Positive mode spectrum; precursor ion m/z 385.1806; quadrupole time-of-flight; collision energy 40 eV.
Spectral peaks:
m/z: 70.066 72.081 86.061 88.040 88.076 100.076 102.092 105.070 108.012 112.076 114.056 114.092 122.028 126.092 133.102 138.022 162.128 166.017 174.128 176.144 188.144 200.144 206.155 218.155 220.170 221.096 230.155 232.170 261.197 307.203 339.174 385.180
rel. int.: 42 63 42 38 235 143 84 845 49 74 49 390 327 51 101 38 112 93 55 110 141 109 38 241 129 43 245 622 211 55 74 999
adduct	[M+H]+
neutral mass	384.1719
precursor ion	C18H29N2O5S+
fragments	232.170 C15H22NO+, 230.155 C15H20NO+, 122.028 C3H8NO2S+, 114.092 C6H12NO+, 105.070 C8H9+
diagnostic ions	100.076 = methylene-morpholinium
formula	C18H28N2O5S
rdbe	6
name	2-[N-({4-[3-(2-methylphenyl)propyl]morpholin-2-yl}methyl)methanesulfonamido]acetic acid
smiles	Cc1ccccc1CCCN1CCOC(CN(CC(=O)O)S(C)(=O)=O)C1
